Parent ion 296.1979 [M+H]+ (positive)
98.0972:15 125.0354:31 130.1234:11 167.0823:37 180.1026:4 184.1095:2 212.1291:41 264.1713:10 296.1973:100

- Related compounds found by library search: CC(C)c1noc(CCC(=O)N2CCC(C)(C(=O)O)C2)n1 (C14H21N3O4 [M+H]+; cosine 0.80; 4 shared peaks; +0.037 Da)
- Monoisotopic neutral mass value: 295.1896
- Candidate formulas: C15H25N3O3 (+3.5 ppm), C15H25F4N (-5.7 ppm), C10H26ClN7O (+6.4 ppm), C8H22FN9O2 (+8.7 ppm), C15H28ClF2N (+9.4 ppm); 14 CHNOPSFCl formulas within 10 ppm
- Molecular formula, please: C15H25N3O3
- Major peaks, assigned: 264.1713 C14H22N3O2+, 167.0823 C8H11N2O2+, 130.1234 C7H16NO+, 125.0354 C5H5N2O2+, 98.0972 C6H12N+
- SMILES: COC1CN(C(=O)CCc2nc(C(C)C)no2)CCC1C
- Instrument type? Bruker timsTOF Pro 2
- CE: 20 eV
